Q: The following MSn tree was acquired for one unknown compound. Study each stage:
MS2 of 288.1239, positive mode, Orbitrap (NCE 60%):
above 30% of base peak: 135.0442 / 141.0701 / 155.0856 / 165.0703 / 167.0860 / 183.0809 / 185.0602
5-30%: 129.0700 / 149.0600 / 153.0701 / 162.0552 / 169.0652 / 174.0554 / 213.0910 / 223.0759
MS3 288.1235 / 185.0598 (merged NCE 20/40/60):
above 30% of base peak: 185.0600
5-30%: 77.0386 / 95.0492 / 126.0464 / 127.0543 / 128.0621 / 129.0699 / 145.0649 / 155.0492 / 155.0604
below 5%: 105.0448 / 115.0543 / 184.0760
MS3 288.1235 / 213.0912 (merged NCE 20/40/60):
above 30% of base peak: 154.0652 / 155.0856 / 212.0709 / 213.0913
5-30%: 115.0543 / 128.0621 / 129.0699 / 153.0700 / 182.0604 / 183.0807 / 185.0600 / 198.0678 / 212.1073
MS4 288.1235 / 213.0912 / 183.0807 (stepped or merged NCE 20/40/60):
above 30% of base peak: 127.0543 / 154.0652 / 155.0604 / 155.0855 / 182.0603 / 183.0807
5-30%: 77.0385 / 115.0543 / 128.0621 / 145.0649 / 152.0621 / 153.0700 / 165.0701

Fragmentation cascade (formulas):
C16H18NO4+, minus C4H9NO2 gives C12H9O2+
C16H18NO4+, minus C2H5NO2 gives C14H13O2+, minus CH2O gives C13H11O+
1. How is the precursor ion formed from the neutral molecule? [M+H]+
2. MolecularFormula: C16H17NO4
3. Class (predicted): Benzazepines
4. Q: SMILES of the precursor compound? OC1C=C2C3CN(Cc4cc5c(cc43)OCO5)C2CC1O
5. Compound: Hippagine
